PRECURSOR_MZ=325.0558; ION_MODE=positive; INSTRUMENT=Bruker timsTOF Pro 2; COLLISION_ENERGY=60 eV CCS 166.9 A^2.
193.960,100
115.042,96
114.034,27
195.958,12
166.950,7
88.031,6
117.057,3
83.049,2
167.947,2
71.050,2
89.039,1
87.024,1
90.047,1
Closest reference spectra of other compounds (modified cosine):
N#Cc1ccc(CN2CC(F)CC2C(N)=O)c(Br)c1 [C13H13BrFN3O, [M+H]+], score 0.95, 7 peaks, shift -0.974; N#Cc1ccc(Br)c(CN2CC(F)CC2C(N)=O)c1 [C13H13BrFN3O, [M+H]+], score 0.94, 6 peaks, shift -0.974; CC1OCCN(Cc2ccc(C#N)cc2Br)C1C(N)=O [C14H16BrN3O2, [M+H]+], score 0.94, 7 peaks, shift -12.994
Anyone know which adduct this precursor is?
[M+H]+
Which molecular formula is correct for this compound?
C14H17BrN2O2
Canonical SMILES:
CN(Cc1cc(C#N)ccc1Br)C1(CO)CCOC1
